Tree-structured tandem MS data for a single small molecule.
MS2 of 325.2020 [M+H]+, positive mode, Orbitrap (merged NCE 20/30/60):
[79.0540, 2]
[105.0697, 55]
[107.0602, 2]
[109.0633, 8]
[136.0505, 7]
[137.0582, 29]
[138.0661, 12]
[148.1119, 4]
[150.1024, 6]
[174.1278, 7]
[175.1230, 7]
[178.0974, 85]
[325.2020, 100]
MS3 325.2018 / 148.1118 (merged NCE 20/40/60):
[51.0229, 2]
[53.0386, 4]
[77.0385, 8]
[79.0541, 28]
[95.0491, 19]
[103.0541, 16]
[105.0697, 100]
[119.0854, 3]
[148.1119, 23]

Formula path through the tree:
C19H25N4O+, minus C9H11N3O gives C10H14N+
Formula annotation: C19H24N4O. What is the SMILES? O=c1c(N2CCN(CCc3ccccc3)CC2)nccn1C1CC1.
